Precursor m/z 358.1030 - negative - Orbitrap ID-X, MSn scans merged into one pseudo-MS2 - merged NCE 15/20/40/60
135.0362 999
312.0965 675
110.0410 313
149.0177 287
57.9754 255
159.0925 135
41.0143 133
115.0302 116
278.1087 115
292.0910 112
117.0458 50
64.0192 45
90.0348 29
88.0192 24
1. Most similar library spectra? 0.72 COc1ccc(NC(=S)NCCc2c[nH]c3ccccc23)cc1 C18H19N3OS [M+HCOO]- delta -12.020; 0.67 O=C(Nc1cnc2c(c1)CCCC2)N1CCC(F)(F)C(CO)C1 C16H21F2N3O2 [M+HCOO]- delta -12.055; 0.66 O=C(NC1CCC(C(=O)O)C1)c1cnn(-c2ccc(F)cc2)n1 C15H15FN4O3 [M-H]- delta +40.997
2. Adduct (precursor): [M+HCOO]-
3. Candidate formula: C17H16FN3S
4. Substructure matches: aniline nitrogen; benzene ring; indole; aryl fluoride
5. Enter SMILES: Fc1ccccc1NC(=S)NCCc1c[nH]c2ccccc12
